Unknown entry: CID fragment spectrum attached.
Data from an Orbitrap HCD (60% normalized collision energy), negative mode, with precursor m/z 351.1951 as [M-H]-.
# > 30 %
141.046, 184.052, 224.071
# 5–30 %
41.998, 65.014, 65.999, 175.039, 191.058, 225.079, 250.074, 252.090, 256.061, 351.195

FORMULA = C19H24N6O
SMILES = CCN1CCN(Cc2nc3c(cnn3-c3ccccc3)c(=O)[nH]2)CC1C
